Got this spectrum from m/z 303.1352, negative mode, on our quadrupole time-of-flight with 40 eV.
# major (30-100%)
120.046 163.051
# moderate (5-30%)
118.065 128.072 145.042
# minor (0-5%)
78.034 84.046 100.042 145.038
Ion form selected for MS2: [M-H]-. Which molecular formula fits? C16H20N2O4. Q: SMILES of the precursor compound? O=C(NCC1(C(=O)O)CCC1)C1CCOC1c1ccncc1.
